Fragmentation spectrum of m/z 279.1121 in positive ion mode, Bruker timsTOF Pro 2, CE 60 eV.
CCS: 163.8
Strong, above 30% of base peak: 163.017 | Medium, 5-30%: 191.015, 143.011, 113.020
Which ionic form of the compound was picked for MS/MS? [M+H]+. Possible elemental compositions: C12H14F4N2O (+2.1 ppm), C9H16ClFN6O (-3.6 ppm), C10H19FN4S2 (+4.7 ppm), C15H13F3N2 (+6.3 ppm), C15H19O3P (-8.5 ppm); 28 CHNOPSFCl formulas within 10 ppm. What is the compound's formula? C12H14F4N2O. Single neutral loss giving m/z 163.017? C5H12N2O. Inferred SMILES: N(C)(C(=O)c1cc(F)cc(C(F)(F)F)c1)C(C)CN.
